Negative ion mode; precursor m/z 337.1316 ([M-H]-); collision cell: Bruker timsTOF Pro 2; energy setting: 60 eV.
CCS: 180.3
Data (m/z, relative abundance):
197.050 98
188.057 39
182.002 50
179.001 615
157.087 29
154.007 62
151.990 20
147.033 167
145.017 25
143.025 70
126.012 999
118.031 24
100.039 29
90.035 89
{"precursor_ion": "C17H22ClN2O3-", "fragments": "197.050 C9H10ClN2O-, 188.057 C10H8N2O2-, 182.002 C8H5ClNO2-, 179.001 C8H4ClN2O-, 154.007 C7H5ClNO-, 143.025 C8H3N2O-, 126.012 C6H5ClN-, 90.035 C6H4N-", "formula": "C17H23ClN2O3", "smiles": "CCNC(=O)c1ccc(Cl)cc1NC(=O)C1OCCC1C(C)C"}
